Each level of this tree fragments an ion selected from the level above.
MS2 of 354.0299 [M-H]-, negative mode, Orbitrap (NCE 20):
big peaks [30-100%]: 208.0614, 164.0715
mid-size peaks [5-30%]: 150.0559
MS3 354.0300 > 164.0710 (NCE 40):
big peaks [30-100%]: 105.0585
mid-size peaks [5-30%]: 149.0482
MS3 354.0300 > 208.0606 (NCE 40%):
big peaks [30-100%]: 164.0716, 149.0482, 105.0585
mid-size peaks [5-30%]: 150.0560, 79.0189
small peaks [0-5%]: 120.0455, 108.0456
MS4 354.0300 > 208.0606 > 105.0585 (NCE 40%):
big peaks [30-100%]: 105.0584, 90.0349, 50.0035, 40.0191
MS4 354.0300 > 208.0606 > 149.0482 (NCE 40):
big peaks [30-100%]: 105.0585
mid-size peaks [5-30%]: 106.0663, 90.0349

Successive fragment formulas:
C16H14Cl2NO4- -(C7H4Cl2O2)-> C9H10NO2-
C16H14Cl2NO4- -(C6H4Cl2)-> C10H10NO4- -(C3H3O4)-> C7H7N-
C16H14Cl2NO4- -(C6H4Cl2)-> C10H10NO4- -(C2H3O2)-> C8H7NO2-
Assigned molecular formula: C16H15Cl2NO4. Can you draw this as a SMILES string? COC(=O)C1=C(C)NC(C)=C(C(=O)O)C1c1cccc(Cl)c1Cl.
